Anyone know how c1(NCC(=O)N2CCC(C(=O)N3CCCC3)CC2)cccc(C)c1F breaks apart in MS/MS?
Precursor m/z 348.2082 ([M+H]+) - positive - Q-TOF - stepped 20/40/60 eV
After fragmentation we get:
72.081[12] = C4H10N+,
84.081[8] = C5H10N+,
91.054[16] = C7H7+,
112.076[30] = C6H10NO+,
117.057[5] = C8H7N+,
118.065[4] = C8H8N+,
138.072[95] = C8H9FN+,
183.150[100] = C10H19N2O+,
195.150[2] = C11H19N2O+,
348.209[52] = C19H27FN3O2+
